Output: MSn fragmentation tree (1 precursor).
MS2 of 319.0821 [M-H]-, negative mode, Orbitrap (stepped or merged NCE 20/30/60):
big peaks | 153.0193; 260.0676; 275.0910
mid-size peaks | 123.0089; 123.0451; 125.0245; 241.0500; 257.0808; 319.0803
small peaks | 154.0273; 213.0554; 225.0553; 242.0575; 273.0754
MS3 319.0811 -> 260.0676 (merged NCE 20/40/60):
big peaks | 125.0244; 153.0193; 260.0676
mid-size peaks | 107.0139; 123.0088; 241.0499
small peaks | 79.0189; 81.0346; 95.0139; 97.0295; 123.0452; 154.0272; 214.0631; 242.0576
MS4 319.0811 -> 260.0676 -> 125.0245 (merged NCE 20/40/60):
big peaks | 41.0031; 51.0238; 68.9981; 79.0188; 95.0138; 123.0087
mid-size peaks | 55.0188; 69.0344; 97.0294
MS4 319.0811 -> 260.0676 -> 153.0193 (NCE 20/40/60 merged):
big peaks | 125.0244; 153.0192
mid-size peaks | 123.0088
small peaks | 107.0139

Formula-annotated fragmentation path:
C16H15O7- -(C2H3O2)-> C14H12O5- -(C8H7O2)-> C6H5O3-
C16H15O7- -(C2H3O2)-> C14H12O5- -(C7H7O)-> C7H5O4-
Molecular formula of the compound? C16H16O7
Annotation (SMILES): COc1cc(O)c(Oc2cc(C)cc(O)c2C(=O)O)c(CO)c1
Compound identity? barceloneic acid A
